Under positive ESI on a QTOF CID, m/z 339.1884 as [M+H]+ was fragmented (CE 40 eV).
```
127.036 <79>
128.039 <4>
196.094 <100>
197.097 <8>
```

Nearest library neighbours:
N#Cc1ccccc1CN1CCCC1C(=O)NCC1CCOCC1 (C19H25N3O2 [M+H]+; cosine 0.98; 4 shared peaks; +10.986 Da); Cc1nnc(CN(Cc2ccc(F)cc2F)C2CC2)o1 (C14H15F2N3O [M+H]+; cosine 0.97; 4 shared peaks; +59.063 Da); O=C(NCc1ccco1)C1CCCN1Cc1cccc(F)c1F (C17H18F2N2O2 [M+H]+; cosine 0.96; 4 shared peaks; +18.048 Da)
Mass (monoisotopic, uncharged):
338.1806
What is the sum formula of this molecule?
C18H24F2N2O2
Can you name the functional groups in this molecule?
amide, tertiary amine, benzene ring, pyrrolidine, aryl fluoride
Write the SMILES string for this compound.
O=C(NCC1CCOCC1)C1CCCN1Cc1c(F)cccc1F
